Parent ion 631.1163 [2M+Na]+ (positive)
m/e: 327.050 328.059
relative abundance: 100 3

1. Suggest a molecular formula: C13H12N4O3S
2. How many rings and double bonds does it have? 10
3. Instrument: Bruker timsTOF Pro 2
4. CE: 20 eV
5. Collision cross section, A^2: 239.9
